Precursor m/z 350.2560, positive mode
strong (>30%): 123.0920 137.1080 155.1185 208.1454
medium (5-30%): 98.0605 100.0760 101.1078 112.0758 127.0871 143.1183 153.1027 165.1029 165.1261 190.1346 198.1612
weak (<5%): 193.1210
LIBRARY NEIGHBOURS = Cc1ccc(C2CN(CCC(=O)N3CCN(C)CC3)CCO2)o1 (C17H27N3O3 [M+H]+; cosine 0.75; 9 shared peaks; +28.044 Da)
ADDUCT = [M+H]+
FORMULA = C18H31N5O2
DIAGNOSTIC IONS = 100.0760 = methylene-morpholinium
SMILES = Cc1nn(C)c(C)c1C1COCCN1CCC(=O)N1CCN(C)CC1
INSTRUMENT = Bruker timsTOF Pro 2
COLLISION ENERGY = 40 eV
CCS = 185.0
